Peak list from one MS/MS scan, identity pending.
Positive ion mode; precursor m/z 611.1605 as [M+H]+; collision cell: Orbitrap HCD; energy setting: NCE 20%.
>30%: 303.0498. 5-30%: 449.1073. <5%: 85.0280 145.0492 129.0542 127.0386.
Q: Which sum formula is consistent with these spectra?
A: C27H30O16
Q: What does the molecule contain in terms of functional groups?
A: phenol, alcohol, glycoside, benzene ring
Q: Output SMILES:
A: CC1OC(Oc2cc(O)c3c(=O)c(OC4OC(CO)C(O)C(O)C4O)c(-c4ccc(O)cc4)oc3c2O)C(O)C(O)C1O
Q: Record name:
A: Sinocrassoside C1
